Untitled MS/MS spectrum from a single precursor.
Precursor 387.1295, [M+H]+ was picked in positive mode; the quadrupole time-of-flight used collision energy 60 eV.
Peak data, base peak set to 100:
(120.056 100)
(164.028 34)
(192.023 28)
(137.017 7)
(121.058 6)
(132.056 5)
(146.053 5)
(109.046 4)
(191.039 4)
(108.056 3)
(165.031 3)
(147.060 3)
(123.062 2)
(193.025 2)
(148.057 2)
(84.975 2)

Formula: C19H19FN4O2S
Groups: amide, benzene ring, morpholine, pyrazole, thiazole, aryl fluoride
Smiles: Cc1cc(C2CN(C(=O)c3csc(-c4cnn(C)c4)n3)CCO2)ccc1F
